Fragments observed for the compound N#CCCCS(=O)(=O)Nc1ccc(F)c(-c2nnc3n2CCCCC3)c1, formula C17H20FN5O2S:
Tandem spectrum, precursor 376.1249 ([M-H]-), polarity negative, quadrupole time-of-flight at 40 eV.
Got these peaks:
BEGIN PEAKS
225.115; 6
243.106; 5
244.114; 24
245.121; 100
323.098; 8
335.099; 5
376.125; 6
END PEAKS
